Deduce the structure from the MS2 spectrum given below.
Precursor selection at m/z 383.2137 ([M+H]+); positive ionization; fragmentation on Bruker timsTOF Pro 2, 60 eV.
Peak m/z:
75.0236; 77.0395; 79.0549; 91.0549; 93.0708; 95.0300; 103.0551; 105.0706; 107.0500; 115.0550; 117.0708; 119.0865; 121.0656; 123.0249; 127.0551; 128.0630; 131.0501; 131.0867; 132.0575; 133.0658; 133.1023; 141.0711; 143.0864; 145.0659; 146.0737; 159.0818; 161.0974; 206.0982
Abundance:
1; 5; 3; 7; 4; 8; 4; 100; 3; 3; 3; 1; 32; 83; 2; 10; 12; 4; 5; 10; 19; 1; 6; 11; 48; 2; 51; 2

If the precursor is [M+H]+, then M = 383.2137 - 1.0073 = 382.2064 Da.
Mass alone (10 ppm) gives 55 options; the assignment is C23H27FN2O2, error +2.0 ppm, RDBE 11.
Top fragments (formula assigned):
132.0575 C9H8O+, loss of C14H20FN2O
123.0249 C7H4FO+, loss of C16H24N2O
95.0300 C6H4F+, loss of C17H24N2O2
Everything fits Cc1ccc2c(c1)C(NC1CCN(C(=O)c3ccccc3F)CC1)CCCO2, a C23H27FN2O2 molecule.
